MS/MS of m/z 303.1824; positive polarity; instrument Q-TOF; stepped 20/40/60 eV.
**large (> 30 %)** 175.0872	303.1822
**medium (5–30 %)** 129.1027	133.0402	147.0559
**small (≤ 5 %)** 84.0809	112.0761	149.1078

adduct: [M+H]+
formula: C16H22N4O2
smiles: NC(=O)C1CCCN(C(=O)Nc2cnc3c(c2)CCCC3)C1
